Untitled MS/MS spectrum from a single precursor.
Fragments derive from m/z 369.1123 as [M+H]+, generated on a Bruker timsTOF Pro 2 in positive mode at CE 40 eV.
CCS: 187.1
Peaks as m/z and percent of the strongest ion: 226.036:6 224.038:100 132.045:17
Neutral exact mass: 368.1042
Best-matching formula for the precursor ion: C16H21N2O6S+
Predicted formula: C16H20N2O6S
Canonical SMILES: O=S1(=O)CCCN1c1ccc(C(=O)N2CCOC(CC(=O)O)C2)cc1
